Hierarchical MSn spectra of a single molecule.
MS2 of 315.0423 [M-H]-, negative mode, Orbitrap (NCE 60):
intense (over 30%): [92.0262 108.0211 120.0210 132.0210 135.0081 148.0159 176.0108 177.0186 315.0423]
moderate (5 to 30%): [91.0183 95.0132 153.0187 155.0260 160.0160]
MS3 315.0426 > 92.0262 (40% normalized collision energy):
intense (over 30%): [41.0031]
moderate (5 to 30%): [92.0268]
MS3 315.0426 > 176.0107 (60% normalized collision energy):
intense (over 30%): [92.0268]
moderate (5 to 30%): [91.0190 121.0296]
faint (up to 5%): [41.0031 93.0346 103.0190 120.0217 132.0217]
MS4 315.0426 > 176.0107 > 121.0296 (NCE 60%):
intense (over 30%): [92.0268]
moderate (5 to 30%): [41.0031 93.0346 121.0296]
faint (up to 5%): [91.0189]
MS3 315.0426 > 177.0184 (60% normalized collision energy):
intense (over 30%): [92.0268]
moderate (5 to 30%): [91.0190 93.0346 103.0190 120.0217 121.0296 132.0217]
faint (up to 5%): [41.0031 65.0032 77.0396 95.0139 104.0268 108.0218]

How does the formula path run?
C17H12ClO4- -(C8H8Cl)-> C9H4O4-
C17H12ClO4- -(C8H7Cl)-> C9H5O4-
Composition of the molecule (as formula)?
C17H13ClO4
Deduced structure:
Clc1c(C)cc(Oc2coc3cc(O)ccc3c2=O)cc1C
Compound:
3-(4-chloro-3,5-dimethylphenoxy)-7-hydroxy-4H-chromen-4-one
